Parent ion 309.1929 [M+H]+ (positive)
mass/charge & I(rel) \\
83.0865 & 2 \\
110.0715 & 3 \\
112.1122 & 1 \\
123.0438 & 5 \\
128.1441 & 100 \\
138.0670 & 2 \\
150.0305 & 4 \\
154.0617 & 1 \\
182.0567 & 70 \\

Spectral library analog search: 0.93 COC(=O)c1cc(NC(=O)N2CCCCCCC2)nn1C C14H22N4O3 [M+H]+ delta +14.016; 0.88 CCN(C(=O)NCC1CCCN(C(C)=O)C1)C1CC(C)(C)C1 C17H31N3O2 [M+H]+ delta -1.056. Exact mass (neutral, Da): 308.1848. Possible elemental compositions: C15H24N4O3 (+2.5 ppm), C14H29ClN2O3 (-3.4 ppm), C14H28O7 (+6.9 ppm); 14 CHNOPSFCl formulas within 10 ppm. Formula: C15H24N4O3. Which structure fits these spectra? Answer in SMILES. COC(=O)c1cc(NC(=O)N2CCC(C(C)C)CC2)nn1C. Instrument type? Bruker timsTOF Pro 2. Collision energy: 40 eV. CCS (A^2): 178.9.
